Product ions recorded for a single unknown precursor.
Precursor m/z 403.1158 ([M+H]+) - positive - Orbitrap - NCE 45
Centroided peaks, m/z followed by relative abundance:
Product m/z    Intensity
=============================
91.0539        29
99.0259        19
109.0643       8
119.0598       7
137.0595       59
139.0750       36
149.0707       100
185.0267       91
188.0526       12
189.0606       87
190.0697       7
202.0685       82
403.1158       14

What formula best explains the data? C20H22N2O3S2. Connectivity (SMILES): COc1ccc(S(=O)(=O)NCCc2sc(-c3ccccc3)nc2C)cc1C.
